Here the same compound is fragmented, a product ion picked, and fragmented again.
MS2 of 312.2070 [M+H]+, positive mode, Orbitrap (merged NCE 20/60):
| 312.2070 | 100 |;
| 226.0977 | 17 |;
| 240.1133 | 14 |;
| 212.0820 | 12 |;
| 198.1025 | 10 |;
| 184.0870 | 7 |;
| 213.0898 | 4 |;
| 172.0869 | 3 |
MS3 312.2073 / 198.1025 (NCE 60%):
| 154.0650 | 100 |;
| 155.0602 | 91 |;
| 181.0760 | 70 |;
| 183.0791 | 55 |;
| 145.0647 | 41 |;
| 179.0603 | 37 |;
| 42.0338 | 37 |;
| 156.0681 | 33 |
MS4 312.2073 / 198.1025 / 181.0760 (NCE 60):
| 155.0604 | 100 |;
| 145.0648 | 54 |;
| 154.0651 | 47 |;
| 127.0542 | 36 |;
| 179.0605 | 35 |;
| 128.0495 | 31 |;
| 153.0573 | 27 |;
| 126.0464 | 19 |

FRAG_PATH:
C19H26N3O+, minus C7H14O gives C12H12N3+, minus H3N gives C12H9N2+
1. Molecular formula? C19H25N3O
2. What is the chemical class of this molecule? 3-pyridinecarbonitriles
3. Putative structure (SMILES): CCCCCc1nc(N)c(C#N)c(-c2ccco2)c1CCCC
